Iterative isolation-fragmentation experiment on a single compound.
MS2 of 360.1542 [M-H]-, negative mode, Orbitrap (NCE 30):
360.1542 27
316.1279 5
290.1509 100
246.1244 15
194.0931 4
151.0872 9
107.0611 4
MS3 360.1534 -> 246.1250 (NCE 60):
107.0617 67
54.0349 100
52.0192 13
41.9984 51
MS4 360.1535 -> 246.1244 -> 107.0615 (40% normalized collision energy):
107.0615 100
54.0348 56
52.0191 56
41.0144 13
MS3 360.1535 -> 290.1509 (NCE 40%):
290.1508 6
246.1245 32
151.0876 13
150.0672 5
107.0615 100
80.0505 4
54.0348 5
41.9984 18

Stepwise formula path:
C16H21F3N3O3- -(C3H5F3O)-> C13H16N3O2- -(C7H9NO2)-> C6H7N2-
C16H21F3N3O3- -(CHF3)-> C15H20N3O3-
Formula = C16H22F3N3O3
Smiles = c12[nH]nc(C(=O)NC3CCC(O)(C(F)(F)F)CC3)c1CC(C)OC2C
